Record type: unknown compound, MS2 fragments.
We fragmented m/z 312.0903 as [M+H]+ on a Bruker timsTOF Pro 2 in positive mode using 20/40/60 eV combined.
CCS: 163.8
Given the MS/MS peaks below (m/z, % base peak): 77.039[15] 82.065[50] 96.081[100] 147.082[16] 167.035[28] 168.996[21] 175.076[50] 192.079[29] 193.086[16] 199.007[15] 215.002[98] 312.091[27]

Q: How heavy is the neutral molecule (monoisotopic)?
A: 311.0827
Q: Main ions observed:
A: 215.002 C8H7O5S+; 199.007 C8H7O4S+; 168.996 C7H5O3S+; 96.081 C6H10N+; 82.065 C5H8N+; 77.039 C6H5+
Q: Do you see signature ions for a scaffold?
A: 77.039 = phenyl
Q: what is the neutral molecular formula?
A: C14H17NO5S
Q: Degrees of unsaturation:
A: 7
Q: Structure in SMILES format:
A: C=CCN(C1CC1)S(=O)(=O)c1ccc(C(=O)O)cc1OC
